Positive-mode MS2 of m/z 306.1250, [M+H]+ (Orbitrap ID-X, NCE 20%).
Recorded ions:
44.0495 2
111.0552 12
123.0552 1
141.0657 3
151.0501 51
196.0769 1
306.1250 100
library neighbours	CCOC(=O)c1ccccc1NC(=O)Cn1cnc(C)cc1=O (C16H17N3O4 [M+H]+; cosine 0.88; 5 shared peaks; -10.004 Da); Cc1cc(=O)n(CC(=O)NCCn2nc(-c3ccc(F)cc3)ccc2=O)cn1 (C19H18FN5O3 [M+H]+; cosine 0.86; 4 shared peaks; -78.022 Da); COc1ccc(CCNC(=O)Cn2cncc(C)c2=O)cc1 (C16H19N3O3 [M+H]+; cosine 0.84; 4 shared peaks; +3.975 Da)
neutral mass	305.1176
formula	C15H16FN3O3
fragments	151.0501 C7H7N2O2+, 111.0552 C5H7N2O+
smiles	Cc1cc(=O)n(CC(=O)NCCOc2ccc(F)cc2)cn1
